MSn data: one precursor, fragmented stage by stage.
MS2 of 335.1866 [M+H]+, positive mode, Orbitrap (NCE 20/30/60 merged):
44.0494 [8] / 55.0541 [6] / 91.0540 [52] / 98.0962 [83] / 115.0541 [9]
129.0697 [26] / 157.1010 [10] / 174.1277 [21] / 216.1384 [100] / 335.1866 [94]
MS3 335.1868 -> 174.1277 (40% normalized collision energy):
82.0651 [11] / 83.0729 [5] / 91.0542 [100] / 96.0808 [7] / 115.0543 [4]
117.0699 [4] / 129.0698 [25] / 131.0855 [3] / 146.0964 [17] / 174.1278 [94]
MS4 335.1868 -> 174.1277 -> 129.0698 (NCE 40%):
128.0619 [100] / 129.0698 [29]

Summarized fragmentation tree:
C20H23N4O+ -(C8H7N3O)-> C12H16N+ -(C2H7N)-> C10H9+
Question: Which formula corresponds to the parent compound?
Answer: C20H22N4O
Question: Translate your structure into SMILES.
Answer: O=C(Cn1nnc2ccccc21)N1CCCCCC1c1ccccc1
